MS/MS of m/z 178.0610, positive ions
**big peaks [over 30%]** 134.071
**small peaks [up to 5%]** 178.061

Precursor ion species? [M+H]+. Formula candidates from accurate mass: C8H7N3O2 (-0.6 ppm). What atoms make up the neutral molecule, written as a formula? C8H7N3O2. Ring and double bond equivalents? 7. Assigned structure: Cc1cn2ccnc(C(=O)O)c2n1. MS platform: Orbitrap ID-X. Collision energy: 15% (normalized).
